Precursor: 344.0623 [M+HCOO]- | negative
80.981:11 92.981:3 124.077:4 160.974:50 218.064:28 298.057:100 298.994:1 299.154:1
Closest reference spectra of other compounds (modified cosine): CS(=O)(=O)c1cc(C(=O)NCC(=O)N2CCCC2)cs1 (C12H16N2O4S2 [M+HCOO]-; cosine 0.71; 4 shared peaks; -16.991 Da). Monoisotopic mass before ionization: 299.0650. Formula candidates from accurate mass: C7H18N5O2PS2 (+0.5 ppm), C13H12ClF2N3O (+1.3 ppm), C10H13ClF3N3O2 (-2.5 ppm), C13H17NO3S2 (-3.0 ppm), C16H8F3N3 (-9.8 ppm); 45 CHNOPSFCl formulas within 10 ppm. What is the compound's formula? C13H17NO3S2. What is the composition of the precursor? C14H18NO5S2-. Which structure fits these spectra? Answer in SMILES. CS(=O)(=O)c1ccc(CNC(=O)C2CC2C2CC2)s1. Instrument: Bruker timsTOF Pro 2. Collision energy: 20/40/60 eV combined. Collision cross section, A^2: 180.4.
